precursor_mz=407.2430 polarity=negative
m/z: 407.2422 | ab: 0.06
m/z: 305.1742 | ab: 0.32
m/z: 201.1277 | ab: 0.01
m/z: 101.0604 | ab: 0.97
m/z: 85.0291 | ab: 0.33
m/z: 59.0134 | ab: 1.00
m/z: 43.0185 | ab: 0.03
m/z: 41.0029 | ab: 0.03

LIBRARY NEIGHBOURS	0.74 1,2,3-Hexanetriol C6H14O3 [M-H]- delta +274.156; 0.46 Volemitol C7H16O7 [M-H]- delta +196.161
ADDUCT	[M-H]-
NEUTRAL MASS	408.2512
FORMULA	C23H36O6
PRECURSOR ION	C23H35O6-
FRAGMENTS	305.1742 C18H25O4-, 101.0604 C5H9O2-, 85.0291 C4H5O2-, 59.0134 C2H3O2-
DIAGNOSTIC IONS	59.0134 = acetate or sugar cross-ring ion
RDBE	6
NP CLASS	Polyketides; Cyclic polyketides
SMILES	CCC(C)C(=O)OC1CCC=C2C=CC(C)C(CCC(O)CC(O)CC(=O)O)C21
NAME	Mevinic acid
MAIN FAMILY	Trichocomaceae
INSTRUMENT	Orbitrap ID-X
COLLISION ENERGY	NCE 30
